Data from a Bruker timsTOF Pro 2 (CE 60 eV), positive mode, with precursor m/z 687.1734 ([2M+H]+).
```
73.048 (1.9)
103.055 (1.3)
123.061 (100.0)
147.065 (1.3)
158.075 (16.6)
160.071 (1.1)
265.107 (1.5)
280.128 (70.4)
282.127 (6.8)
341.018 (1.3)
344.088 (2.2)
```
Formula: C14H18FN3O2S2
Smiles: Cc1ccc(CS(=O)(=O)Nc2nnc(C(C)(C)C)s2)cc1F
